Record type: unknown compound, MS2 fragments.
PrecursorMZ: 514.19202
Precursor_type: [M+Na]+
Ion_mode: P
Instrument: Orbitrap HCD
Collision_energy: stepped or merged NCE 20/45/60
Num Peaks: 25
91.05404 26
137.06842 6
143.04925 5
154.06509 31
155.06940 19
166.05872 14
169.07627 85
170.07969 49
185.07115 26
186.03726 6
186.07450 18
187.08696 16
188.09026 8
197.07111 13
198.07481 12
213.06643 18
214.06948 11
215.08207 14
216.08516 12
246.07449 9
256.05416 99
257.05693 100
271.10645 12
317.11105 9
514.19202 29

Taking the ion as [M+Na]+, the neutral mass is 514.19202 - 22.9892 = 491.2028 Da.
At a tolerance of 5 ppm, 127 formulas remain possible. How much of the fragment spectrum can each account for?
C23H25N9O4 -0.3 ppm, 100%
C25H28F3N3O4 -0.8 ppm, 100%
C19H29F3N7O3P +1.3 ppm, 100%
C22H29N5O8 +2.4 ppm, 100%
C23H25N9O4 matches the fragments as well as C22H29N5O8; still, the formula is C22H29N5O8 (+2.4 ppm, RDBE 11).
Fragment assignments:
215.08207 C12H11N2O2+, loss of C10H18N3NaO6
213.06643 C12H9N2O2+, loss of C10H20N3NaO6
187.08696 C11H11N2O+, loss of C11H18N3NaO7
185.07115 C11H9N2O+, loss of C11H20N3NaO7
91.05404 C7H7+, loss of C15H22N5NaO8; benzyl/tropylium
Portions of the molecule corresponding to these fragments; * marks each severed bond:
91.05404 *Cc1ccccc1
Our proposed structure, CCOC(=O)C=CC(=O)N(CC(N)=O)NC(=O)C(C)NC(=O)C(C)NC(=O)OCc1ccccc1, matches the formula C22H29N5O8.
